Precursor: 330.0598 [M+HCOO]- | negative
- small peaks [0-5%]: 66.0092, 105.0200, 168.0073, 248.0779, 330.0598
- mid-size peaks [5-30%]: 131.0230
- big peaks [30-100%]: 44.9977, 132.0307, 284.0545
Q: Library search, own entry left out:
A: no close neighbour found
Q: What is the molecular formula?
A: C10H12ClN5O3
Q: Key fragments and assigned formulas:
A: 284.0545 C10H11ClN5O3-
Q: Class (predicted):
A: Purine 2-deoxyribonucleosides
Q: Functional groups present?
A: alcohol, imidazole, pyrimidine, aryl chloride
Q: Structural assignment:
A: Nc1nc(Cl)nc2c1ncn2C1CC(O)C(CO)O1
Q: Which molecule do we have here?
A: Cladribine
Q: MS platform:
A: Orbitrap ID-X
Q: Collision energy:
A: NCE 15/20/60 merged
